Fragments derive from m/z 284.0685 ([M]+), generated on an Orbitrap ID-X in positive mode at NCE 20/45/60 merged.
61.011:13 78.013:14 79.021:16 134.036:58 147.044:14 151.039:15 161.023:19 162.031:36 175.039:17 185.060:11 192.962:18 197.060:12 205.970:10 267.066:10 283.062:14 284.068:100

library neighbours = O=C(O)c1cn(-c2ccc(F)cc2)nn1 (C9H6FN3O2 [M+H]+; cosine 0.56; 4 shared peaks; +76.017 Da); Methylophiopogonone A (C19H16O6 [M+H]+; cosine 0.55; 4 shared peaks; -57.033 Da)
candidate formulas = C11H15F3O3S (-1.2 ppm), C16H12O5 (+2.0 ppm), C9H9F5N4O (-2.1 ppm); 19 CHNOPSFCl formulas within 5 ppm
formula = C16H12O5
precursor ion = C16H12O5+
fragments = 267.066 C16H11O4+, 197.060 C13H9O2+, 175.039 C10H7O3+, 162.031 C9H6O3+, 161.023 C9H5O3+, 151.039 C8H7O3+, 147.044 C9H7O2+, 134.036 C8H6O2+
class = Isoflavonoids / Furanoisoflavonoids
np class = Shikimates and Phenylpropanoids; Isoflavonoids; Pterocarpan
smiles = Oc1ccc2c(c1)OCC1c3cc4c(cc3OC21)OCO4
name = (-)-Maackiain
